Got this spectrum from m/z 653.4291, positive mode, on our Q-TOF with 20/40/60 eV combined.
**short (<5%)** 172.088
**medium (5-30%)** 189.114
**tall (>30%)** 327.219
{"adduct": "[2M+H]+", "formula": "C19H26N4O", "fragments": "327.219 C19H27N4O+; 189.114 C10H13N4+; 172.088 C10H10N3+", "rdbe": "9", "smiles": "Cn1c(CNC(=O)C2CCCCCCC2)nnc1-c1ccccc1"}
